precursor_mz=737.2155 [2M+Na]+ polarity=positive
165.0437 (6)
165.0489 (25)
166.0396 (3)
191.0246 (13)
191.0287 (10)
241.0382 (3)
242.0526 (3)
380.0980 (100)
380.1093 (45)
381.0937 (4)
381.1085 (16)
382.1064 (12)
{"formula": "C16H18F3N3OS", "precursor_ion": "C32H36F6N6NaO2S2+", "groups": "urea; benzene ring; thiazole; trifluoromethyl", "smiles": "Cc1csc(C(C)NC(=O)NCc2ccccc2CC(F)(F)F)n1", "instrument": "Bruker timsTOF Pro 2", "collision_energy": "60 eV", "ccs": "255.0"}
